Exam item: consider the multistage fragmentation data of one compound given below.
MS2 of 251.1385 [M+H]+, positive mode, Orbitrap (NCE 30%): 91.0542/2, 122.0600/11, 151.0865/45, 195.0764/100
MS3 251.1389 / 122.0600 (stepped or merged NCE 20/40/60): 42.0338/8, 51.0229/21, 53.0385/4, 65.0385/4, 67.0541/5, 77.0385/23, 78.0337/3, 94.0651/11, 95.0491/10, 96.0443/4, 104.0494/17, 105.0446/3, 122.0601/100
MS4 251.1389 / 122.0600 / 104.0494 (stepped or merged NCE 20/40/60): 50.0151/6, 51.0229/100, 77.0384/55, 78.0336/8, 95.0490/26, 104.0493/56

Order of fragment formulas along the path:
C13H19N2O3+, minus C6H11NO2 gives C7H8NO+, minus H2O gives C7H6N+
Question: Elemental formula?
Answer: C13H18N2O3
Question: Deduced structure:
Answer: CC(C)(C)OC(=O)N1CCc2[nH]c(=O)ccc2C1
